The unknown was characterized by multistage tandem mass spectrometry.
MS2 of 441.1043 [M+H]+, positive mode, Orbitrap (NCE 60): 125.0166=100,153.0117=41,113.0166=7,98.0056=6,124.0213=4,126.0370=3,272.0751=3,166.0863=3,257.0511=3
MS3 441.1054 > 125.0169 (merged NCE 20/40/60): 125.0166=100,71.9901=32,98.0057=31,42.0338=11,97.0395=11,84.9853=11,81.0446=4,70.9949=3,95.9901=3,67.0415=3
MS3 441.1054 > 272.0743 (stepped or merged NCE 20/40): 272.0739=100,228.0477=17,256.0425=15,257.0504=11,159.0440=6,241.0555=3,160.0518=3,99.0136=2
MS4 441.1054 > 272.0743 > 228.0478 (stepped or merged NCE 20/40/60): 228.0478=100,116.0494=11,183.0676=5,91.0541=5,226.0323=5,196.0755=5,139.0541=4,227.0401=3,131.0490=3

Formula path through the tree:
C21H21N4O3S2+ -(C16H16N2O3S)-> C5H5N2S+
C21H21N4O3S2+ -(C6H7N3OS)-> C15H14NO2S+ -(C2H4O)-> C13H10NOS+
Formula	C21H20N4O3S2
Smiles	COc1cccc(C2CC(c3cccs3)=NN2C(=O)CSc2ncccn2)c1OC
